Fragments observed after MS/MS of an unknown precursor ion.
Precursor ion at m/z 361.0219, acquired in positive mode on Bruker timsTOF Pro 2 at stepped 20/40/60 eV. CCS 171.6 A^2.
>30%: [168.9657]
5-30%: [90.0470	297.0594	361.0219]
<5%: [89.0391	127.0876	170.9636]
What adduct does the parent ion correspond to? [M+H]+. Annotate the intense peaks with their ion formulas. 168.9657 C7H6Br+; 90.0470 C7H6+. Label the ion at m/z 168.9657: C7H6Br+. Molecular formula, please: C13H17BrN2O3S. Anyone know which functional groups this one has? amide, primary amine, benzene ring, pyrrolidine, aryl bromide. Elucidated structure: NC1CCN(C(=O)CS(=O)(=O)Cc2ccc(Br)cc2)C1. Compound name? 1-[(3R)-3-aminopyrrolidin-1-yl]-2-[(4-bromophenyl)methanesulfonyl]ethan-1-one.
